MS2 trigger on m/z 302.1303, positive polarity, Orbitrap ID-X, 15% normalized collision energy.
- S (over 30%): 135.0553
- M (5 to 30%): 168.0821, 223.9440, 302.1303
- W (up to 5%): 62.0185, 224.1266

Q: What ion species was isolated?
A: [M+H]+
Q: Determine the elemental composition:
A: C16H16FN3O2
Q: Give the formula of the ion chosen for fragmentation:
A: C16H17FN3O2+
Q: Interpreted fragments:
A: 168.0821 C9H11FNO+; 135.0553 C7H7N2O+
Q: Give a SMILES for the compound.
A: O=C(NCc1ccccn1)N1CCOc2cccc(F)c2C1
